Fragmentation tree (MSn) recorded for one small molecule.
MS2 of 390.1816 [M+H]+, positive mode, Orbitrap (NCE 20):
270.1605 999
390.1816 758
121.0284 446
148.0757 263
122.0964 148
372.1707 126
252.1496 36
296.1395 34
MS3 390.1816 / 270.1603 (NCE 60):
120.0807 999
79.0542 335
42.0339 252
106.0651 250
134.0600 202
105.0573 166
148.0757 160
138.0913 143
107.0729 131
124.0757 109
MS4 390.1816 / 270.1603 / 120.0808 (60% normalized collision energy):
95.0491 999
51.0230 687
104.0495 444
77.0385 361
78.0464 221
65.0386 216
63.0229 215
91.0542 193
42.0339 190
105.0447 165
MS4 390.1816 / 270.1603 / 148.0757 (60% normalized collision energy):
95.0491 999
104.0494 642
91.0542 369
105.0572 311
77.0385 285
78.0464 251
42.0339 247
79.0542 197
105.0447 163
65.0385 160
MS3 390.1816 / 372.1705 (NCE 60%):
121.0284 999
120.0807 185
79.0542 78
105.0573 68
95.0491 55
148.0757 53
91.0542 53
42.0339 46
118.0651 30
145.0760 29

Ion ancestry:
C23H24N3O3+, minus C7H4O2 gives C16H20N3O+, minus C8H10N2O gives C8H10N+
C23H24N3O3+, minus C7H4O2 gives C16H20N3O+, minus C7H10N2 gives C9H10NO+
C23H24N3O3+, minus H2O gives C23H22N3O2+
{"formula": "C23H23N3O3", "class": "Benzene and substituted derivatives / Anilides", "smiles": "Cc1ccc(NC(=O)c2cccc(N(C)C)c2)cc1NC(=O)c1ccc(O)cc1"}
